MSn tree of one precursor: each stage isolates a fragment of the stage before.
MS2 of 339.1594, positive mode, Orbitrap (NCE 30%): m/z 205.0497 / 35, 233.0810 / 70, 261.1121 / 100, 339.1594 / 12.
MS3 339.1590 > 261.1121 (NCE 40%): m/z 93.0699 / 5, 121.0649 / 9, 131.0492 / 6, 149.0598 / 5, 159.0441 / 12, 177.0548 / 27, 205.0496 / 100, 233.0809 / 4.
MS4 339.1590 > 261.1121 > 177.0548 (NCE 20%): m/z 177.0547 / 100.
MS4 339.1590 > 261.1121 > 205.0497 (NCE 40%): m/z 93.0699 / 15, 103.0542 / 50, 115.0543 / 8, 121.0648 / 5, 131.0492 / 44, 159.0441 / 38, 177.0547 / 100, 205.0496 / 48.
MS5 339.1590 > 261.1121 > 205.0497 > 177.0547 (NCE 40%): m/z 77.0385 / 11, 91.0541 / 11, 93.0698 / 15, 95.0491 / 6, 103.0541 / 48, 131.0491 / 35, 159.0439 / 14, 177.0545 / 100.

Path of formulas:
C21H23O4+ -(C6H6)-> C15H17O4+ -(C4H8)-> C11H9O4+ -(CO)-> C10H9O3+
Ionized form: [M+H]+. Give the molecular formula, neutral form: C21H22O4. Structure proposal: CCOc1ccc2c(C)c(Cc3ccccc3)c(=O)oc2c1OCC.
